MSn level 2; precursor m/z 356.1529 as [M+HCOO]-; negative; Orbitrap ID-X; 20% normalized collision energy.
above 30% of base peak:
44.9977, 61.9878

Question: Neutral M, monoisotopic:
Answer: 311.1546
Question: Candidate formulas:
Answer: C17H18FN5 (+0.2 ppm), C14H27F2NS2 (-1.9 ppm), C16H22FNO4 (+4.5 ppm); 11 CHNOPSFCl formulas within 5 ppm
Question: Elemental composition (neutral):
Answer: C17H18FN5
Question: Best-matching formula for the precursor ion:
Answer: C18H19FN5O2-
Question: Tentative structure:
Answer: CCc1cc(NC(C)c2nnnn2-c2ccccc2)ccc1F
